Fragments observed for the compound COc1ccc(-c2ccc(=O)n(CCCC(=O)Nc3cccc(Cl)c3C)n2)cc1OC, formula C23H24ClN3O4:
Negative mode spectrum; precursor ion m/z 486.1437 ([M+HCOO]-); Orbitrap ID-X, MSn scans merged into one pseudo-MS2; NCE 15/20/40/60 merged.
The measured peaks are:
| m/z | rel. int. | ion |
|---|---|---|
| 41.0031 | 28 | C2HO- |
| 131.0138 | 40 |  |
| 132.0217 | 47 |  |
| 146.0373 | 230 |  |
| 147.0451 | 188 |  |
| 160.0529 | 47 |  |
| 173.0243 | 456 |  |
| 175.0399 | 33 |  |
| 188.0477 | 582 |  |
| 201.0304 | 97 |  |
| 205.0137 | 51 |  |
| 216.0537 | 999 |  |
| 231.0772 | 977 | C12H11N2O3- |
| 440.1381 | 159 | C23H23ClN3O4- |
